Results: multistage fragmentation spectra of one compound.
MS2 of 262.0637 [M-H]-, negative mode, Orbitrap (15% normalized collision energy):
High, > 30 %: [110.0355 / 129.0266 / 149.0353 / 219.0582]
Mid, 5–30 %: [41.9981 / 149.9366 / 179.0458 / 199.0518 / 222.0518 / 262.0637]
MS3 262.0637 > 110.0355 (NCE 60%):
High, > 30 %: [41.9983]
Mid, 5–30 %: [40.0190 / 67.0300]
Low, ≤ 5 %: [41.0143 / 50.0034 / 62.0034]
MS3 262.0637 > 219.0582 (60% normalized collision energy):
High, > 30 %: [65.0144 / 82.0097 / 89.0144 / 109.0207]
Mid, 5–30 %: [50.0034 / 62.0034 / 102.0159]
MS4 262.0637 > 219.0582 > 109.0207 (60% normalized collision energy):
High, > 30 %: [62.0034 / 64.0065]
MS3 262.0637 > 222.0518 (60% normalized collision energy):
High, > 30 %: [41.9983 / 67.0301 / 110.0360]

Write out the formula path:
C9H10F2N3O4- -(C5H6F2O3)-> C4H4N3O-
C9H10F2N3O4- -(CHNO)-> C8H9F2N2O3-
C9H10F2N3O4- -(F2H2)-> C9H8N3O4-
Q: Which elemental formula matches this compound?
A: C9H11F2N3O4
Q: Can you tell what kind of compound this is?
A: Nucleosides, nucleotides, and analogues > Pyrimidine nucleosides > Pyrimidine 2-deoxyribonucleosides
Q: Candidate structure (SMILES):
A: Nc1ccn(C2OC(CO)C(O)C2(F)F)c(=O)n1
Q: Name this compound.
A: gemcitabine
